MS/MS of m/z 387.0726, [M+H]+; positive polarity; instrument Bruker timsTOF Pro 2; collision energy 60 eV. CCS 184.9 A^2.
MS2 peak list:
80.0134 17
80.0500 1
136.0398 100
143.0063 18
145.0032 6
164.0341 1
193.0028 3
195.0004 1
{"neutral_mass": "386.0645", "candidate_formulas": "C17H14ClF3N2O3 (+2.1 ppm), C11H16ClF5N2O5 (-3.8 ppm), C12H20ClF4O5P (-5.1 ppm); 206 CHNOPSFCl formulas within 10 ppm", "formula": "C17H14ClF3N2O3", "fragments": "193.0028 C8H5ClF3+, 136.0398 C7H6NO2+, 80.0134 C4H2NO+", "smiles": "CN(C(=O)c1ccc2c(n1)OCCO2)C(c1ccc(Cl)cc1)C(F)(F)F"}
